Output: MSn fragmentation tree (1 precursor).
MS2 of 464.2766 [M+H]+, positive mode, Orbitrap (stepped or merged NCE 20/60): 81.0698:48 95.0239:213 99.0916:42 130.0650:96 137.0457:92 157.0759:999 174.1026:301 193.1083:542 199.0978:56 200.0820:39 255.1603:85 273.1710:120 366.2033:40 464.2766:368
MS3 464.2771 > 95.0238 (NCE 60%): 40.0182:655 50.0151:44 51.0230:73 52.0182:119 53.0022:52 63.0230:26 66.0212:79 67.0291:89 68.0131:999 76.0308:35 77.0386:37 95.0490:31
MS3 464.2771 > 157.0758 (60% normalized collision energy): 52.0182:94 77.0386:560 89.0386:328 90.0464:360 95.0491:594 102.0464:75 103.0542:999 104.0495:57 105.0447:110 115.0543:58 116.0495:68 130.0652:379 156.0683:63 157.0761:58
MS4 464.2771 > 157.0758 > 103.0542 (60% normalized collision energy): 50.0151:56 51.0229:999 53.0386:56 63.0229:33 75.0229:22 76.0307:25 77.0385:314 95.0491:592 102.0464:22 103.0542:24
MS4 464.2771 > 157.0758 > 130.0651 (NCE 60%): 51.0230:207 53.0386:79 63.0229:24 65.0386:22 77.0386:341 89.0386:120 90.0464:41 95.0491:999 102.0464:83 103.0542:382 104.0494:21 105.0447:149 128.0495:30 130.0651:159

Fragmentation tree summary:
C25H34N7O2+ -(C15H25N5O2)-> C10H9N2+ -(C2H2N2)-> C8H7+
C25H34N7O2+ -(C15H25N5O2)-> C10H9N2+ -(CHN)-> C9H8N+
Q: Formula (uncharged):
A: C25H33N7O2
Q: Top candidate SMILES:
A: CCCCNc1ncc(C(=O)NCc2ccc(-n3ccnc3)cc2)c(NC2CCC(O)CC2)n1
